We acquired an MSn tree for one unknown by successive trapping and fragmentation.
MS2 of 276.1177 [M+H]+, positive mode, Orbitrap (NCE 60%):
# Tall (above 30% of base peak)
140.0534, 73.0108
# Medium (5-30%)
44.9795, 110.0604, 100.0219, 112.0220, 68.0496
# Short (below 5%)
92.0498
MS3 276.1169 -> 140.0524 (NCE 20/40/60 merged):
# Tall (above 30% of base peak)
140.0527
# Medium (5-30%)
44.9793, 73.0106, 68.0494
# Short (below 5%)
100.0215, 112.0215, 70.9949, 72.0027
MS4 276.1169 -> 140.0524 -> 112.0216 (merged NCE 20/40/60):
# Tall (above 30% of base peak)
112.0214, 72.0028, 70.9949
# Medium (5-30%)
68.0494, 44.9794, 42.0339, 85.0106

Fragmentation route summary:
C14H18N3OS+ -(C7H8N2O)-> C7H10NS+ -(C2H4)-> C5H6NS+
- Which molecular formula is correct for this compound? C14H17N3OS
- Connectivity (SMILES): Cc1cccc(C(=O)NC(C)(C)c2nc(C)cs2)n1
